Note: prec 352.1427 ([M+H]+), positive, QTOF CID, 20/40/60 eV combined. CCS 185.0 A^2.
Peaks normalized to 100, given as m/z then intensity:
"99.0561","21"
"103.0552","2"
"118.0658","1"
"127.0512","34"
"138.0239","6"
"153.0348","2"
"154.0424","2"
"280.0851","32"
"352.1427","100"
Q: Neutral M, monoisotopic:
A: 351.1350
Q: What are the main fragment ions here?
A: 280.0851 C13H15ClN3O2+; 138.0239 C8H7Cl+; 127.0512 C5H7N2O2+; 99.0561 C4H7N2O+
Q: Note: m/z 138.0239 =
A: C8H7Cl+
Q: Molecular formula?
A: C17H22ClN3O3
Q: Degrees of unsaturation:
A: 8
Q: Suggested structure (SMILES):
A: C1C(c2cccc(Cl)c2)OCC(C)(C)N1CCN1C(=O)CNC1=O
